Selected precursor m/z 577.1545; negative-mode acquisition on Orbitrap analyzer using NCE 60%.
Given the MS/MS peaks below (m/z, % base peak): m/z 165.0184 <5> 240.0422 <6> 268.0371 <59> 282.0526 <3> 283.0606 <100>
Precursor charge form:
[M-H]-
Provide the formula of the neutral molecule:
C27H30O14
Annotated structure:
COc1cc(OC2OC(COC3OCC(O)C(O)C3O)C(O)C(O)C2O)c2c(=O)cc(-c3ccc(O)cc3)oc2c1
Structure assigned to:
Yuankanin
Typical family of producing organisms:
Thymelaeaceae
